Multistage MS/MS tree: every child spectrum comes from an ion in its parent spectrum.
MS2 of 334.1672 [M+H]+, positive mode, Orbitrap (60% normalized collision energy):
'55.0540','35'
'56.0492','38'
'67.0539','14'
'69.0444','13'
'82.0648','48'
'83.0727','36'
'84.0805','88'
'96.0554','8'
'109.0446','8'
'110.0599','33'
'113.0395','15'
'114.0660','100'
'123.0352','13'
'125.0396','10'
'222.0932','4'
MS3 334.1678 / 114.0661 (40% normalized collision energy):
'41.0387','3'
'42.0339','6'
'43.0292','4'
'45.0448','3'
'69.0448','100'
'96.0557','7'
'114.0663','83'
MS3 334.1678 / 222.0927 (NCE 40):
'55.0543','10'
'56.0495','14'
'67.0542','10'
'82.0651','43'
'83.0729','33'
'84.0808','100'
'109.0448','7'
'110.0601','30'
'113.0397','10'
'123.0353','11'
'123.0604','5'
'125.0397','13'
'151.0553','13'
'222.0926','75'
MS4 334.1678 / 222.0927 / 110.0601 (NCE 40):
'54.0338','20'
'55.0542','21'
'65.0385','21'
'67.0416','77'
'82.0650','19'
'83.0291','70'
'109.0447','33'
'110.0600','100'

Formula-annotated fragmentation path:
C16H21FN5O2+, minus C4H8N4 gives C12H13FNO2+, minus C6H5FO gives C6H8NO+
FORMULA	C16H20FN5O2
SMILES	C1(COc2ccc(F)cc2)CCCN1C(=O)NCc1ncn(C)n1
